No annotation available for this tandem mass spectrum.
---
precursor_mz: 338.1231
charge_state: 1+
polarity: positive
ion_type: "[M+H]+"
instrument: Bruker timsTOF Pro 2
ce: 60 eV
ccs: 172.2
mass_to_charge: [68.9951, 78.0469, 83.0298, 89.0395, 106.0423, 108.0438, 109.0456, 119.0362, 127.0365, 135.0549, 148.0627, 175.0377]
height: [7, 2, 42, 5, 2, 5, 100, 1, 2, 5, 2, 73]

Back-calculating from [M+H]+, 338.1231 - 1.0073 yields a neutral mass of 337.1158 Da.
Accurate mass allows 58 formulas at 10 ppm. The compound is C15H14F3N5O (+2.3 ppm, 10 rings plus double bonds).
Subformula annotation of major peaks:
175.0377 C8H6F3O+, loss of C7H9N5
68.9951 CF3+, loss of C14H15N5O
Suggested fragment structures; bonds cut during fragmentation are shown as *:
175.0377 *Cc1cccc(OC(F)(F)F)c1
68.9951 *C(F)(F)F
All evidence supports C15H14F3N5O with the connectivity CCn1cnc2c(NCc3cccc(OC(F)(F)F)c3)ncnc21.
